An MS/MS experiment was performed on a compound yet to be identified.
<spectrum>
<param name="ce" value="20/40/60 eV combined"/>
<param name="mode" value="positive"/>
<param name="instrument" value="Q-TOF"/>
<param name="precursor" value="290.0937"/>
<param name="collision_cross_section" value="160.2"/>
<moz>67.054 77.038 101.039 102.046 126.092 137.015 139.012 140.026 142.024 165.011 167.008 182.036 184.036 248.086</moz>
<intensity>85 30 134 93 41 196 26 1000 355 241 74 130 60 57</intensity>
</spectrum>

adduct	[M+H-CH3OH]+
neutral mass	321.1132
precursor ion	C16H17ClNO2+
formula	C17H20ClNO3
smiles	COC(=O)CC(NC(=O)CC1C=CCC1)c1ccccc1Cl
